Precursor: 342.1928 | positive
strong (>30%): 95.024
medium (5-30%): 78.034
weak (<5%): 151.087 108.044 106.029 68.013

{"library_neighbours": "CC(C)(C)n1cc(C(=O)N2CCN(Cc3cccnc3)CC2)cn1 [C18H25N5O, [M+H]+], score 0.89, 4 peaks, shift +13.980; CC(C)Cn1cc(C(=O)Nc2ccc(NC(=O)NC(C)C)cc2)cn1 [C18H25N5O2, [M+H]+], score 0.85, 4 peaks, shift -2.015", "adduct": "[M+H]+", "candidate_formulas": "C15H32FNO2S2 (-1.0 ppm), C18H23N5O2 (+1.0 ppm), C12H25F2N5O4 (-5.7 ppm), C14H29ClFN3O3 (-7.7 ppm), C16H22F3N5 (+8.2 ppm); 32 CHNOPSFCl formulas within 10 ppm", "formula": "C18H23N5O2", "smiles": "CC(C)Cn1cc(C(=O)N2CCN(C(=O)c3cccnc3)CC2)cn1", "instrument": "Bruker timsTOF Pro 2", "collision_energy": "60 eV", "ccs": "189.5"}
